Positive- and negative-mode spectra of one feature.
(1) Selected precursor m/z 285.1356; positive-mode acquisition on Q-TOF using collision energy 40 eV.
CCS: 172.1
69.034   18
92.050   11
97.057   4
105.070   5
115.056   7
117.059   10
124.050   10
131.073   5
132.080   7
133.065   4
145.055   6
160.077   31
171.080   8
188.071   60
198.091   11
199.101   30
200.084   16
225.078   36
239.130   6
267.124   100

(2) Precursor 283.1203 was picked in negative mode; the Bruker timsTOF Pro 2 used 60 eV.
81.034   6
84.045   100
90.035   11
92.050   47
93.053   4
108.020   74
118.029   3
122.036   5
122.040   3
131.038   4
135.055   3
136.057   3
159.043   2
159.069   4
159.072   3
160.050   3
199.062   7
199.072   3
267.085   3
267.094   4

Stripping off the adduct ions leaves 284.1283 from 285.1356 as [M+H]+, 284.1276 from 283.1203 as [M-H]-.
Composition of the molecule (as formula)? C15H16N4O2
Peak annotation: from the [M+H]+ precursor, 267.124 C15H15N4O+; 225.078 C12H9N4O+; 188.071 C11H10NO2+; 160.077 C10H10NO+; 69.034 C4H5O+
Structure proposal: Cn1ccc(NC(=O)c2cccc(NC(=O)C3CC3)c2)n1
Assigned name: 3-cyclopropaneamido-N-(1-methyl-1H-pyrazol-3-yl)benzamide
